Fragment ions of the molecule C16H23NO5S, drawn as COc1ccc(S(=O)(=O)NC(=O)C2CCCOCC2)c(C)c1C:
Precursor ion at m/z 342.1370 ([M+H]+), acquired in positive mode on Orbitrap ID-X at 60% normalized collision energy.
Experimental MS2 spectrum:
#|Product m/z|relative abundance|ion
1|43.0177|57|C2H3O+
2|53.0384|30|C4H5+
3|55.0540|143|C4H7+
4|57.0333|72|C3H5O+
5|69.0695|31|C5H9+
6|79.0539|526|C6H7+
7|81.0695|1000|C6H9+
8|83.0488|124|C5H7O+
9|91.0539|348|C7H7+
10|95.0488|78|C6H7O+
11|103.0539|100|C8H7+
12|105.0695|588|C8H9+
13|107.0852|101|C8H11+
14|109.0644|88|C7H9O+
15|115.0539|112|C9H7+
16|117.0695|47|C9H9+
17|120.0566|71|C8H8O+
18|123.0801|78|C8H11O+
19|151.0751|49|
